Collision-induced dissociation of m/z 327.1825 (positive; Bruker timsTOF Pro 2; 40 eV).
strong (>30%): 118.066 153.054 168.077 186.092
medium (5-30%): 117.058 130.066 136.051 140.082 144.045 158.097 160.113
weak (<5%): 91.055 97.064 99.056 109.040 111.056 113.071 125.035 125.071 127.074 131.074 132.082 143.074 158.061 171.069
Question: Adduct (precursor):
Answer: [M+H]+
Question: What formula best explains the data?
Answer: C18H22N4O2
Question: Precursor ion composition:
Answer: C18H23N4O2+
Question: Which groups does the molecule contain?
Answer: amide; methoxy; benzene ring; indole; pyrazole
Question: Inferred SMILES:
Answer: CCCn1c(C(=O)Nc2c(C)nn(C)c2OC)cc2ccccc21
